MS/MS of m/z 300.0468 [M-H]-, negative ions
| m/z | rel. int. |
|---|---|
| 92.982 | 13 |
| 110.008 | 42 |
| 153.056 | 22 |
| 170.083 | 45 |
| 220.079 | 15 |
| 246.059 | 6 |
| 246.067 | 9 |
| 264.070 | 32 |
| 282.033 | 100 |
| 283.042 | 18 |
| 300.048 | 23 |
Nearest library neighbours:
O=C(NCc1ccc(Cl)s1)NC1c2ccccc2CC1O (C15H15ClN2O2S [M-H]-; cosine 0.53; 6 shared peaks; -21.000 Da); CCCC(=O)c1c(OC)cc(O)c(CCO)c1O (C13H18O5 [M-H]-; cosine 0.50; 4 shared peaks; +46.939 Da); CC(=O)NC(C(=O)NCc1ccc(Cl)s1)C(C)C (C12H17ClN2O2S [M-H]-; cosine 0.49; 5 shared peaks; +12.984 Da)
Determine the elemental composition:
C13H16ClNO3S
What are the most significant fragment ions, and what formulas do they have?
283.042 C13H14ClNO2S-, 264.070 C13H14NO3S-, 170.083 C8H12NO3-, 153.056 C8H9O3-, 110.008 C5H4NS-
Give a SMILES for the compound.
c1(Cl)ccc(CNC(=O)C2CCC(C(=O)O)CC2)s1
Which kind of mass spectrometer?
Bruker timsTOF Pro 2
Which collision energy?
20/40 eV combined
Collision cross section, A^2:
180.0
